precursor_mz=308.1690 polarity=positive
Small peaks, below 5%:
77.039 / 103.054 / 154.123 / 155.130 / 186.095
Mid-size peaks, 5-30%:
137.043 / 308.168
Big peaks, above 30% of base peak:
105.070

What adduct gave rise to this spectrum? [M+H]+
Formulas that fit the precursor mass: C14H26FNO3S (-0.1 ppm), C17H25NO2S (+3.7 ppm), C9H21N7O5 (+4.3 ppm), C13H25NO7 (-4.5 ppm), C12H26ClN5S (+6.4 ppm); 16 CHNOPSFCl formulas within 10 ppm
Which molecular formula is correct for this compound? C17H25NO2S
Detected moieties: amide; benzene ring
Structure, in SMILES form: C1CCCC(NC(=O)C(C)S(=O)Cc2ccccc2C)C1
MS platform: Bruker timsTOF Pro 2
Energy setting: 20 eV
CCS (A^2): 173.6
